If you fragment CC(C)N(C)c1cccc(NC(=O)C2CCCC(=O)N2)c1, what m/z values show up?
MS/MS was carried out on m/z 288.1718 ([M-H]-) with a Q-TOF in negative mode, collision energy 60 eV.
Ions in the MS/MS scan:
96.045  0.17 [C5H6NO-]
117.046  0.03 [C7H5N2-]
119.062  1.00 [C7H7N2-]
120.069  0.30 [C7H8N2-]
124.042  0.03 [C6H6NO2-]
133.076  0.08 [C8H9N2-]
147.057  0.21 [C8H7N2O-]
163.125  0.04 [C10H15N2-]
244.110  0.20 [C13H14N3O2-]
